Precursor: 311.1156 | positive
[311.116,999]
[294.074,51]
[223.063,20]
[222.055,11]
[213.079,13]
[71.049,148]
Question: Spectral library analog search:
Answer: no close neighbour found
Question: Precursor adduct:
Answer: [M+H]+
Question: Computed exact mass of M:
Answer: 310.1084
Question: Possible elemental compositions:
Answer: C14H19N2O4P (+0.3 ppm), C15H19ClN2O3 (-0.3 ppm), C16H14F4N2 (-3.2 ppm); 21 CHNOPSFCl formulas within 5 ppm
Question: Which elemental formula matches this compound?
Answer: C15H19ClN2O3
Question: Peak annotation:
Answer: 71.049 C4H7O+
Question: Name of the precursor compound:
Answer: N-[4-chloro-2-(4-morpholinyl)phenyl]tetrahydro-2-furancarboxamide
Question: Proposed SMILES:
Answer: O=C(Nc1ccc(Cl)cc1N1CCOCC1)C1CCCO1
Question: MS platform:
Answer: Orbitrap ID-X
Question: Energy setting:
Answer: NCE 20%
